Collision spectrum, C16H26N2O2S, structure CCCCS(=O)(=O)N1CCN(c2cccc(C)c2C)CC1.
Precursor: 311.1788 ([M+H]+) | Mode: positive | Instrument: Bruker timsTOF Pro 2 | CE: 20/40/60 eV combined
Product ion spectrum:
148.113	100 [C10H14N+]
311.179	40 [C16H27N2O2S+]
190.147	13 [C12H18N2+]
132.081	6 [C9H10N+]
133.089	5 [C9H11N+]
105.070	4 [C8H9+]
